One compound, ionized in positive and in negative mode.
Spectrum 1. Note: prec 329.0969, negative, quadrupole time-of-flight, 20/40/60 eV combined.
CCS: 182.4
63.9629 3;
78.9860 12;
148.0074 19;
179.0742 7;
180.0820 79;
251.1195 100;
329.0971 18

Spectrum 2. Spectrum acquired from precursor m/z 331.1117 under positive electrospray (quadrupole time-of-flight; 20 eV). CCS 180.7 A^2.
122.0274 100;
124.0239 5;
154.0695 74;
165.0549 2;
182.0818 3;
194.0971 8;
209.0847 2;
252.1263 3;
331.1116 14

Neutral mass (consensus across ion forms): 330.1042 from 329.0969 as [M-H]-; 330.1044 from 331.1117 as [M+H]+
formula	C17H18N2O3S
fragments	from the [M+H]+ precursor, 194.0971 C14H12N+; 122.0274 C3H8NO2S+
smiles	c1cc(NC(=O)CN(C)S(C)(=O)=O)cc2c1-c1ccccc1C2
